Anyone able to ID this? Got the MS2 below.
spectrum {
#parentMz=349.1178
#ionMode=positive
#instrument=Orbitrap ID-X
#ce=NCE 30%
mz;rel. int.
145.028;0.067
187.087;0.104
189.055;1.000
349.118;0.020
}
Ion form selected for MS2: [M+H]+
Assigned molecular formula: C20H16N2O4
What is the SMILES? c1(=O)c2ccccc2nc(C)n1CCOC(=O)c1cc2ccccc2o1
